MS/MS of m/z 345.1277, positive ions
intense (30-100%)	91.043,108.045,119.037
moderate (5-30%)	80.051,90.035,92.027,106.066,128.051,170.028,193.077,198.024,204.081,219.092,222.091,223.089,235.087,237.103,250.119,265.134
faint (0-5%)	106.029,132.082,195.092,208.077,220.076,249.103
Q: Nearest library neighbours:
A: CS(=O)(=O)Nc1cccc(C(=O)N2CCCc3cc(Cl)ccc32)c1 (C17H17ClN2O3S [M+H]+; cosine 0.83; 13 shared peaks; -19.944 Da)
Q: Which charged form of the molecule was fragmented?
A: [M+H]+
Q: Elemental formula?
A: C18H20N2O3S
Q: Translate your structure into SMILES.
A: CC1CCN(C(=O)c2cccc(NS(C)(=O)=O)c2)c2ccccc21
Q: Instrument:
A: Bruker timsTOF Pro 2
Q: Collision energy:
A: 60 eV
Q: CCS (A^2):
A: 176.8
